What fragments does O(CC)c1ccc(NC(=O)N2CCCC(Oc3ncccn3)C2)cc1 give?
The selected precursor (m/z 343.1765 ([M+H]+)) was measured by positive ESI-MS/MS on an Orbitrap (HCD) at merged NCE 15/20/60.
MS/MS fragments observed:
55.0540 4 C4H7+
56.0492 18 C3H6N+
67.0539 3 C5H7+
84.0803 100 C5H10N+
247.1441 95 C14H19N2O2+
